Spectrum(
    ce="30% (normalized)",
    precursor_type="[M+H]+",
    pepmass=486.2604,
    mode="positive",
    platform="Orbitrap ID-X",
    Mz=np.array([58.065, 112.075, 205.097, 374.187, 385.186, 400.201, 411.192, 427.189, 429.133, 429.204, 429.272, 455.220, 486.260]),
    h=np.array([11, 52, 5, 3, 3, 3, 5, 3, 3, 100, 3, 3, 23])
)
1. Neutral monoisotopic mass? 485.2539
2. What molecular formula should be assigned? C27H31N7O2
3. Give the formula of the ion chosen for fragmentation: C27H32N7O2+
4. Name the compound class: Benzenoids > Benzene and substituted derivatives > Anilides
5. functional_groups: amide; methoxy; secondary amine; aniline nitrogen; benzene ring; indole; pyrimidine
6. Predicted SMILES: C=CC(=O)Nc1cc(Nc2nccc(-c3cn(C)c4ccccc34)n2)c(OC)cc1N(C)CCNC
